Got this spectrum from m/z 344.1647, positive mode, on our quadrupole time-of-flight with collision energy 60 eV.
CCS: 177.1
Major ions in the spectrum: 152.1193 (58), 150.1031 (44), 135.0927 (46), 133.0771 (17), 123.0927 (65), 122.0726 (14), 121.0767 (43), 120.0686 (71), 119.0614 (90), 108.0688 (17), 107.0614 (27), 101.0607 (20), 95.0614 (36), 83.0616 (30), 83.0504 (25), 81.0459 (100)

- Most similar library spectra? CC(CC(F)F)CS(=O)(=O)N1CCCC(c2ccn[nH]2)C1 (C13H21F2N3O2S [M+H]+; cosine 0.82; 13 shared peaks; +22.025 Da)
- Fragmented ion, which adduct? [M+H]+
- Possible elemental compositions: C13H19F2N7O2 (+1.7 ppm), C15H25N3O4S (+2.5 ppm), C14H30ClNO4S (-2.9 ppm); 52 CHNOPSFCl formulas within 10 ppm
- Write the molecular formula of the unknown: C15H25N3O4S
- Which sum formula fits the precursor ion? C15H26N3O4S+
- Fragment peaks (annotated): 152.1193 C8H14N3+; 150.1031 C8H12N3+; 135.0927 C8H11N2+; 123.0927 C7H11N2+; 121.0767 C7H9N2+; 120.0686 C7H8N2+; 119.0614 C7H7N2+; 81.0459 C4H5N2+
- Annotation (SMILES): CCOC(=O)CCCCS(=O)(=O)N1CCCC(c2ccn[nH]2)C1
